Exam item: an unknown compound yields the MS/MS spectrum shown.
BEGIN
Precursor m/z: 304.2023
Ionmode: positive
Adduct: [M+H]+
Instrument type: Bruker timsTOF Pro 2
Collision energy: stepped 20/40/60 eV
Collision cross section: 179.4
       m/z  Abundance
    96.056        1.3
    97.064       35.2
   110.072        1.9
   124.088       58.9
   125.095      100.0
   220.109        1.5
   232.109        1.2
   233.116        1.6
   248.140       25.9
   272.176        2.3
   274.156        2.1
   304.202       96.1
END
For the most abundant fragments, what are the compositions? 248.140 C13H18N3O2+, 124.088 C6H10N3+, 97.064 C6H9O+. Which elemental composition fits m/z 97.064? C6H9O+. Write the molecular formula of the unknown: C17H25N3O2. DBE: 7. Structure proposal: CCn1c(C)nnc1COc1ccc(OC)cc1C(C)(C)C.
